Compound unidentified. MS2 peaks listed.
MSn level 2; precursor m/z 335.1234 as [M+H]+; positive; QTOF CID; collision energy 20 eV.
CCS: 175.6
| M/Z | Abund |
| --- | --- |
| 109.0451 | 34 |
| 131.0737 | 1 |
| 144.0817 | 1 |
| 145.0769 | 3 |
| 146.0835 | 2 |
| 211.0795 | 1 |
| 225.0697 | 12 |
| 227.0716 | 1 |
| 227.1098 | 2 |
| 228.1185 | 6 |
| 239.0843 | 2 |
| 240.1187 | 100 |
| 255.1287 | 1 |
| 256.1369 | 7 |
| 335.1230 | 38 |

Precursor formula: C17H20FN2O2S+
Identify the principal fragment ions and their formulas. 240.1187 C16H15FN+, 225.0697 C10H13N2O2S+, 109.0451 C7H6F+
Assignment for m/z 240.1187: C16H15FN+
MolecularFormula: C17H19FN2O2S
Structure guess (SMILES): CS(=O)(=O)N1CCc2c(cccc2NCc2cccc(F)c2)C1
